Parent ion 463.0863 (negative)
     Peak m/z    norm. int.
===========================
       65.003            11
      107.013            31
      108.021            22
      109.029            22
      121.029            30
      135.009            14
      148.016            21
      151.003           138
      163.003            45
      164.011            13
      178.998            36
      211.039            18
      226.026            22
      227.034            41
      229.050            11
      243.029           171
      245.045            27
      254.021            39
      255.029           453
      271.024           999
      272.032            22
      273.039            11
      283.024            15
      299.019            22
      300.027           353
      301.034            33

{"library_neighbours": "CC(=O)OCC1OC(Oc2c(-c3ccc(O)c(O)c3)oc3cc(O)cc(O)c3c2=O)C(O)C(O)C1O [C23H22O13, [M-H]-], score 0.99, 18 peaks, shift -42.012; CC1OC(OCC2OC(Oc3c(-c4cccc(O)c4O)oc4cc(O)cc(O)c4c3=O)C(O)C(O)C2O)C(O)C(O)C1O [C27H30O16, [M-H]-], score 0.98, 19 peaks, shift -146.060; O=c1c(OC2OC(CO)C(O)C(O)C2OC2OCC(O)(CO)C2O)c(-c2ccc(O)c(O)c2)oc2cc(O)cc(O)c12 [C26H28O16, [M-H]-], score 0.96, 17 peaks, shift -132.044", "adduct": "[M-H]-", "formula": "C21H20O12", "precursor_ion": "C21H19O12-", "fragments": "300.027 C15H8O7-; 271.024 C14H7O6-; 255.029 C14H7O5-", "diagnostic_ions": "151.003 = flavonoid A-ring RDA ion (1,3A-)", "class": "Phenylpropanoids and polyketides > Flavonoids > Flavonoid glycosides", "np_class": "Shikimates and Phenylpropanoids > Flavonoids", "smiles": "O=c1c(OC2OC(CO)C(O)C(O)C2O)c(-c2ccc(O)c(O)c2)oc2cc(O)cc(O)c12", "instrument": "Orbitrap ID-X", "collision_energy": "60% (normalized)"}
